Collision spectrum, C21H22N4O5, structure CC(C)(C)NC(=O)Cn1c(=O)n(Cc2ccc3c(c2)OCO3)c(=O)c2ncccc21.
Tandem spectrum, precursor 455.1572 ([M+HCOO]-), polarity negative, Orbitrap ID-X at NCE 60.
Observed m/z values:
> x = 41.998 rel_int = 3 ion = CNO-
> x = 44.998 rel_int = 100 ion = CHO2-
> x = 119.024 rel_int = 3
> x = 133.040 rel_int = 10
> x = 162.030 rel_int = 9 ion = C7H4N3O2-
> x = 202.025 rel_int = 5 ion = C9H4N3O3-
> x = 268.072 rel_int = 5 ion = C14H10N3O3-
> x = 282.088 rel_int = 2 ion = C15H12N3O3-
> x = 296.067 rel_int = 80 ion = C15H10N3O4-
